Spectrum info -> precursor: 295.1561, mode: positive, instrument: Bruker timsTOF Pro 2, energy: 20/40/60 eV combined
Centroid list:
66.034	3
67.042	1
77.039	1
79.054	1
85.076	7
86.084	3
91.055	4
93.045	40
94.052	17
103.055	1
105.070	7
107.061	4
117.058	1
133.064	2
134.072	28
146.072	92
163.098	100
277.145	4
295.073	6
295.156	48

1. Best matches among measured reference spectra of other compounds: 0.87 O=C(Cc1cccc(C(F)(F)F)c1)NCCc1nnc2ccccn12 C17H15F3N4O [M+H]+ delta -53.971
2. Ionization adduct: [M+H]+
3. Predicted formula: C17H18N4O
4. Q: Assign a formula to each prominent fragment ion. 277.145 C17H17N4+, 163.098 C8H11N4+, 146.072 C8H8N3+, 134.072 C7H8N3+, 105.070 C8H9+, 91.055 C7H7+, 66.034 C4H4N+
5. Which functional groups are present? amide; benzene ring; pyridine
6. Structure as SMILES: O=C(CCc1ccccc1)NCCc1nnc2ccccn12
